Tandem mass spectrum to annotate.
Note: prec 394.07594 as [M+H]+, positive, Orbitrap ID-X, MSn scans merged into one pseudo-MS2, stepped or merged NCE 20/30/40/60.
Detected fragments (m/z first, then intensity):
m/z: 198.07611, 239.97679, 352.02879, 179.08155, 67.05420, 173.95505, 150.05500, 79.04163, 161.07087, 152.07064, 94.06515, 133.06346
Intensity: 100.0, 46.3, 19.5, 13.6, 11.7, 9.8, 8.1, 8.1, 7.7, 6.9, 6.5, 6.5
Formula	C17H20BrN3O3
Smiles	C1COCCC1c1nc(C(=O)N(c2ccc(Br)cn2)C(C)C)co1
